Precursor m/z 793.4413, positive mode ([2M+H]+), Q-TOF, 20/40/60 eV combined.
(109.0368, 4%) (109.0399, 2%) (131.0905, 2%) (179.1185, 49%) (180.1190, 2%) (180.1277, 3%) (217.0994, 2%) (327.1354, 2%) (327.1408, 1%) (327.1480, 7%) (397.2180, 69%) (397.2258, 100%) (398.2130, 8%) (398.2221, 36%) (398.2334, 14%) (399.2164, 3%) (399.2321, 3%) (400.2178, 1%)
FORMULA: C22H28N4O3
SMILES: CCC(CC)n1nc(C(=O)N2CCc3c(cccc3N3CCOC3=O)C2)cc1C
